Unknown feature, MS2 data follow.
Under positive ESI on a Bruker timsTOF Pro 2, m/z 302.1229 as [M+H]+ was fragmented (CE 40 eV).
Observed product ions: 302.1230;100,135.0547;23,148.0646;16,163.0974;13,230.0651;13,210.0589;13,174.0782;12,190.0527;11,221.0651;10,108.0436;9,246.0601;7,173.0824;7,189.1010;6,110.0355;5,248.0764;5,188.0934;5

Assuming [M+H]+, what neutral mass results? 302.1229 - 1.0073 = 301.1156 Da.
Neutral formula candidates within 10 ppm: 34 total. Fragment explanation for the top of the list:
C12H14F3N5O +1.9 ppm, 93%
C15H13F2N5 +5.7 ppm, 86%
C14H15N5O3 -6.2 ppm, 84%
Of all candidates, C12H14F3N5O explains the product ions best (+1.9 ppm, RDBE 7).
Breaking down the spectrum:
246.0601 C8H7F3N5O+, loss of C4H8
230.0651 C8H7F3N5+, loss of C4H8O
210.0589 C8H6F2N5+, loss of C4H9FO
190.0527 C8H5FN5+, loss of C4H10F2O
173.0824 C9H9N4+, loss of C3H6F3NO
What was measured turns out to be CC1(C)CN(c2ncnc3nc[nH]c23)CC(C(F)(F)F)O1, i.e. C12H14F3N5O.
